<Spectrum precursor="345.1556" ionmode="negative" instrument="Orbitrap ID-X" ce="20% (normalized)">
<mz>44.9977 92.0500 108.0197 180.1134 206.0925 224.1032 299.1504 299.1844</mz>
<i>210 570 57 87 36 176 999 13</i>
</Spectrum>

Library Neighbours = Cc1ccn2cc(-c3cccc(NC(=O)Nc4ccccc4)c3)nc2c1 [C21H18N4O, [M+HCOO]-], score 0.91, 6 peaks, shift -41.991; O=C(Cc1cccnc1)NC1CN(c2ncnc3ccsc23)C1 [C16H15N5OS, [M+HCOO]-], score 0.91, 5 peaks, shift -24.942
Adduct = [M+HCOO]-
Neutral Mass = 300.1586
Formula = C16H20N4O2
Fragments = 299.1504 C16H19N4O2-, 180.1134 C9H14N3O-, 92.0500 C6H6N-
Smiles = n1(CC2CCOCC2)cc(NC(=O)Nc2ccccc2)cn1
